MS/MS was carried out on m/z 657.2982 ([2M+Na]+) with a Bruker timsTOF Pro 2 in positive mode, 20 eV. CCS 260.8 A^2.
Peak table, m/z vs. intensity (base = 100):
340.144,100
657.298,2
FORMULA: C17H20FN3O2
FRAGMENTS: 340.144 C17H20FN3NaO2+
RDBE: 9
